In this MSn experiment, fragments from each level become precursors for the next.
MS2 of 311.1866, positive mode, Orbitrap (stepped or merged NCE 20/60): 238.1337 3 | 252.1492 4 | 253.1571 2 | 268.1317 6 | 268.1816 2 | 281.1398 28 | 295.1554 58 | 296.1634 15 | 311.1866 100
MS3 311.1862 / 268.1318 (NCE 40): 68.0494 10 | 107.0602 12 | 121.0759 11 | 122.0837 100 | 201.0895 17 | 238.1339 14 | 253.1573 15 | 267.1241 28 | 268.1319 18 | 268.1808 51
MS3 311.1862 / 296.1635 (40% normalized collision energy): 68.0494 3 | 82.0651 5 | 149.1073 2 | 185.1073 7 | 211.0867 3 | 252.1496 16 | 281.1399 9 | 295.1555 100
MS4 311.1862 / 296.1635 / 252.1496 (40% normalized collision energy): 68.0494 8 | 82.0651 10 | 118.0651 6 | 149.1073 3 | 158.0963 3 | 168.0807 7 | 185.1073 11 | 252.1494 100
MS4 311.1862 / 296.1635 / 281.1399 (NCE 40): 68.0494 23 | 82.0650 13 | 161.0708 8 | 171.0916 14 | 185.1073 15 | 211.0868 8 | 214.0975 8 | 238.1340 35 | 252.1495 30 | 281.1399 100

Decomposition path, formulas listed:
C18H23N4O+, minus C3H7 gives C15H16N4O+
C18H23N4O+, minus CH3 gives C17H20N4O+, minus CH2NO gives C16H18N3+
C18H23N4O+, minus CH3 gives C17H20N4O+, minus CH3 gives C16H17N4O+
1. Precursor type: [M+H]+
2. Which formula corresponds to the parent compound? C18H22N4O
3. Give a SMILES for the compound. CC(C)(C)c1cc(Nc2ccc(C(N)=O)cc2)nc(C2CC2)n1
